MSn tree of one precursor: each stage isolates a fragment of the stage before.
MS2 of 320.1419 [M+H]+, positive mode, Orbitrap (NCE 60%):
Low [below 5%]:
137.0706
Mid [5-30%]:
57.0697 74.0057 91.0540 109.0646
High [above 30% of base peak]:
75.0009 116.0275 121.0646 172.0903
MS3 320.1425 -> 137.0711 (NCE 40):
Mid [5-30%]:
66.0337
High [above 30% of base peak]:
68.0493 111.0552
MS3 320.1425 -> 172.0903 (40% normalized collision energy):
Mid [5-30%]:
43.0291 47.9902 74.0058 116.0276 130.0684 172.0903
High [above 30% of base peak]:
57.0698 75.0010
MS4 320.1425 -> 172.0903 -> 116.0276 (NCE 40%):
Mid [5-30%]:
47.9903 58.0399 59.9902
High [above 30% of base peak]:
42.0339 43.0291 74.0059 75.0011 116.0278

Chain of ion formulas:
C16H22N3O2S+ -(C9H8O2)-> C7H14N3S+ -(C4H8)-> C3H6N3S+
FORMULA: C16H21N3O2S
SMILES: COc1ccccc1CC(=O)Nc1nnc(CC(C)(C)C)s1
